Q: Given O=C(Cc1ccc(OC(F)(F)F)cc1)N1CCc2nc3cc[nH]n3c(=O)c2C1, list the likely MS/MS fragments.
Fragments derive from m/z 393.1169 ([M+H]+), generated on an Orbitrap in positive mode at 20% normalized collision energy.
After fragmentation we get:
# m/z,相対強度,帰属
393.1170,100,C18H16F3N4O3+
191.0927,13,C9H11N4O+
174.0662,61,C9H8N3O+
162.0662,7,C8H8N3O+
